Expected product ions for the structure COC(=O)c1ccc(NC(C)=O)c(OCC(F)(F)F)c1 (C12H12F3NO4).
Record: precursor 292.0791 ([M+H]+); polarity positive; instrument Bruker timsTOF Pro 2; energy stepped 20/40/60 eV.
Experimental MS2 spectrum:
**short [up to 5%]** 106.0657 107.0371 107.0735 [C7H9N+]
**medium [5 to 30%]** 80.0503 108.0451 135.0321 136.0396 [C7H6NO2+] 167.0582 [C8H9NO3+] 191.0559 [C8H8F3NO+] 218.0429 [C9H7F3NO2+] 292.0800 [C12H13F3NO4+]
**tall [over 30%]** 250.0698 [C10H11F3NO3+]
